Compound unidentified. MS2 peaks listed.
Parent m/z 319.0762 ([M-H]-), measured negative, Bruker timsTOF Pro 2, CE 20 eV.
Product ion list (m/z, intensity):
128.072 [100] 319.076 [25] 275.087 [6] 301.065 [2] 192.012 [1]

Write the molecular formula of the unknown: C15H16N2O4S. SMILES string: c1oc(-c2cccs2)nc1CC(=O)N1CCCCC1C(=O)O.
